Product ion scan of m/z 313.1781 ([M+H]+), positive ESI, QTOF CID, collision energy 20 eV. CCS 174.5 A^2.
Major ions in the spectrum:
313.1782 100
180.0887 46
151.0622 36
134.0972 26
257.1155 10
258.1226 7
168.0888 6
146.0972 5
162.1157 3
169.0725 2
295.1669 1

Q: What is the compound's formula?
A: C16H20N6O
Q: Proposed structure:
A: O=C(c1nc2n(n1)CCCN2)N1CC(C)(C)C1c1ccncc1
